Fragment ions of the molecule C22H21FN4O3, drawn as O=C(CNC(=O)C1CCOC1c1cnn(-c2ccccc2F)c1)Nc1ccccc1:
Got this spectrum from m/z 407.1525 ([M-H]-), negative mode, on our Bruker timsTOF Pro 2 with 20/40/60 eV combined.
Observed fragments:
407.1542,"100"; 314.0951,"13"; 231.0944,"47"; 211.0877,"12"; 181.0772,"25"; 149.0726,"33"; 130.0663,"28"; 92.0517,"36"
